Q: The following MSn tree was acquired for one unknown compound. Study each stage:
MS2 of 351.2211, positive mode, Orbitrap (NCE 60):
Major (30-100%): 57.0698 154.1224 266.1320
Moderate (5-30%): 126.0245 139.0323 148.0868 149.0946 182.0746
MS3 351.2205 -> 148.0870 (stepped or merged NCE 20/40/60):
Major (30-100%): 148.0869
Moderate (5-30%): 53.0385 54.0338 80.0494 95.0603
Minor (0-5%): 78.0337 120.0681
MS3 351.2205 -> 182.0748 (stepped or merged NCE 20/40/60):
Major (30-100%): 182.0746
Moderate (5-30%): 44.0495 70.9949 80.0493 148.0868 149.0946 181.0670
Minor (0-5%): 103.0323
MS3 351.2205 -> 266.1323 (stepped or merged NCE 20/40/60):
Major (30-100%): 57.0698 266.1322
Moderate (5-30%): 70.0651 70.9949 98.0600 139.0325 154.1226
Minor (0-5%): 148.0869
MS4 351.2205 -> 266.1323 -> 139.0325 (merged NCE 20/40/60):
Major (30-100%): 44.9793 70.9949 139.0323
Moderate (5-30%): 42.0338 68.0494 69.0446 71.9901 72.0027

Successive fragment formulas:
C18H31N4OS+ -(C10H19NO)-> C8H12N3S+
C18H31N4OS+ -(C5H11N)-> C13H20N3OS+ -(C7H13NO)-> C6H7N2S+
ADDUCT	[M+H]+
FORMULA	C18H30N4OS
NAME	2,2-DIMETHYL-1-(4-{4-[(PIPERIDIN-1-YL)METHYL]-1,3-THIAZOL-2-YL}PIPERAZIN-1-YL)PROPAN-1-ONE
SMILES	CC(C)(C)C(=O)N1CCN(c2nc(CN3CCCCC3)cs2)CC1
